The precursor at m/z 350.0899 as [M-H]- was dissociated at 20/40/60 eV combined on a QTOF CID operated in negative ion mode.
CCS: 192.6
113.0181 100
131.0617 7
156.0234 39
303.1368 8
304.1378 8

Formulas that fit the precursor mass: C15H15F2N5OS (+1.8 ppm), C15H18N3O5P (-3.5 ppm), C8H20F2N5O4PS (+8.6 ppm); 92 CHNOPSFCl formulas within 10 ppm. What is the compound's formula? C15H15F2N5OS. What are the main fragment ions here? 156.0234 C5H6N3OS-; 131.0617 C8H7N2-; 113.0181 C4H5N2S-. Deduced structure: Cc1csc(NC(=O)NCCc2nc3ccccc3n2C(F)F)n1.
